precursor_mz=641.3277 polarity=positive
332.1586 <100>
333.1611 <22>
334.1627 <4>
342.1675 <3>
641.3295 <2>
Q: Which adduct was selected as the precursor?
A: [2M+Na]+
Q: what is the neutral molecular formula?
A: C15H23N3O4
Q: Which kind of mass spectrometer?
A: Bruker timsTOF Pro 2
Q: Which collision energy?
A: stepped 20/40/60 eV
Q: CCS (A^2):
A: 243.6
